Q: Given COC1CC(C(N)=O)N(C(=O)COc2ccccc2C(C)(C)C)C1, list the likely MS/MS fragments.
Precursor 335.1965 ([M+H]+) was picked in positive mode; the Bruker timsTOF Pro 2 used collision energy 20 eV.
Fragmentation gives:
100.076 72 C5H10NO+
163.112 21 C11H15O+
185.092 23 C8H13N2O3+
230.155 49 C15H20NO+
234.113 101 C13H16NO3+
262.181 120 C16H24NO2+
290.176 999 C17H24NO3+
318.169 23 C18H24NO4+
335.198 22 C18H27N2O4+
CCS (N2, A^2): 180.4
